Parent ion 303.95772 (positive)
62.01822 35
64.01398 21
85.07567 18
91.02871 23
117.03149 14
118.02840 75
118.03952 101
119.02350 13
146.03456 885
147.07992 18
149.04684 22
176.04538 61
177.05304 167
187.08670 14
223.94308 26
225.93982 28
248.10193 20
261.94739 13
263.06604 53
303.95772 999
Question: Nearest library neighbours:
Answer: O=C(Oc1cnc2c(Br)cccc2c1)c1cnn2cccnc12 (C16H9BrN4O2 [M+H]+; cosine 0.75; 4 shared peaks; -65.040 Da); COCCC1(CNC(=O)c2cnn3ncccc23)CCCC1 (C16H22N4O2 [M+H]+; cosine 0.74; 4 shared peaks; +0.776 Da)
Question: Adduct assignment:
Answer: [M+H]+
Question: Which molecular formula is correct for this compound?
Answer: C8H6IN3O2
Question: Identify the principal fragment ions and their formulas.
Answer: 177.05304 C8H7N3O2+, 146.03456 C7H4N3O+, 118.03952 C6H4N3+
Question: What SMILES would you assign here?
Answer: COC(=O)c1cnc2n[nH]c(I)c2c1
Question: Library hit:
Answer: METHYL 3-IODO-1H-PYRAZOLO[3,4-B]PYRIDINE-5-CARBOXYLATE
Question: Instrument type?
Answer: Orbitrap ID-X
Question: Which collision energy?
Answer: stepped or merged NCE 20/45/60
